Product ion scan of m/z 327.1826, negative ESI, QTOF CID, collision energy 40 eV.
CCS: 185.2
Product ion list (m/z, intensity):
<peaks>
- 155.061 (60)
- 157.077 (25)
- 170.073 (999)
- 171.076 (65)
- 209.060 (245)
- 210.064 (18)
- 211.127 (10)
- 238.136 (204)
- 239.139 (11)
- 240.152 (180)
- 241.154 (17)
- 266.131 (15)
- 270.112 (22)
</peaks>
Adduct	[M-H]-
Neutral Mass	328.1899
Precursor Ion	C18H23N4O2-
Fragments	240.152 C15H18N3-, 238.136 C15H16N3-, 170.073 C10H8N3-, 155.061 C10H7N2-
Formula	C18H24N4O2
Rdbe	9
Groups	amide; alcohol; aniline nitrogen; benzene ring; pyrimidine
Smiles	CC(C)CC(Nc1ccnc(-c2ccccc2)n1)C(=O)NCCO
